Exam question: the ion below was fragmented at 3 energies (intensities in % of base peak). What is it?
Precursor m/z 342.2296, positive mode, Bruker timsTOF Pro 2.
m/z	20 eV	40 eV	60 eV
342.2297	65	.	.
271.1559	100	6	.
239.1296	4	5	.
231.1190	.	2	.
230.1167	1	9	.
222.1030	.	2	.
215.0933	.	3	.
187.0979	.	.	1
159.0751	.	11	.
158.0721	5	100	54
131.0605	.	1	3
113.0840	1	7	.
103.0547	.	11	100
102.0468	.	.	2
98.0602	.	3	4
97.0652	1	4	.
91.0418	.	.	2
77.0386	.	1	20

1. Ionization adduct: [M+H]+
2. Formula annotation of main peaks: 271.1559 C15H19N4O+; 158.0721 C9H8N3+; 77.0386 C6H5+
3. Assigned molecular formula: C19H27N5O
4. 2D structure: c1nn(-c2ccccc2)nc1CN1CC(OC)CC1CN1CCCC1
